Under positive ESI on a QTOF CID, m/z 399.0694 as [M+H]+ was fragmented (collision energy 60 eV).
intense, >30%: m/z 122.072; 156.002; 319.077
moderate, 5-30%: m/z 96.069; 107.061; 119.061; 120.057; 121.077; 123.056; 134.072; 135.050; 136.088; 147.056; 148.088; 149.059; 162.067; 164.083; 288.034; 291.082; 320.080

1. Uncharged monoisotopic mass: 398.0616
2. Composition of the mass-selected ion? C16H17ClFN4O3S+
3. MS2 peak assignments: 291.082 C14H13ClFN4+; 288.034 C14H8ClFN3O+; 156.002 C7H4ClFN+; 96.069 C5H8N2+
4. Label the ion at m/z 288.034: C14H8ClFN3O+
5. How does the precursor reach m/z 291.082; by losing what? C2H4O3S
6. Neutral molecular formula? C16H16ClFN4O3S
7. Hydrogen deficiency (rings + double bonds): 10
8. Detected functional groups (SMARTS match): aniline nitrogen; sulfonamide; benzene ring; pyrazole; aryl fluoride; aryl chloride
9. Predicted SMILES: Cc1c(-c2cc(CN(c3ccc(Cl)cc3F)S(C)(=O)=O)on2)cnn1C
